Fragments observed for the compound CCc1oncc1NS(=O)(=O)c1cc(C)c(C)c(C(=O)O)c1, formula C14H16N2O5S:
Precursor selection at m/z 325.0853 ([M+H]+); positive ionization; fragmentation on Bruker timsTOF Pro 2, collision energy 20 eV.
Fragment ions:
- major [30-100%]: 149.0602 [C9H9O2+]	197.0274 [C9H9O3S+]	307.0759 [C14H15N2O4S+]
- moderate [5-30%]: 112.0641 [C5H8N2O+]	177.0669	178.0877	213.0227 [C9H9O4S+]
- minor [0-5%]: 83.0603 [C4H7N2+]	93.0705 [C7H9+]	121.0659 [C8H9O+]	167.0716	179.0162 [C9H7O2S+]
CCS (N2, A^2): 173.5
